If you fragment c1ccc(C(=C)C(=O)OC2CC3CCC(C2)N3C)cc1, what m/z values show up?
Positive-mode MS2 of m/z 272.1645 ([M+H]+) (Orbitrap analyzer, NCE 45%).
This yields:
S (over 30%): 93.0697 124.1119. M (5 to 30%): 91.0540 272.1649. W (up to 5%): 67.0540 95.0489 95.0853 103.0540.
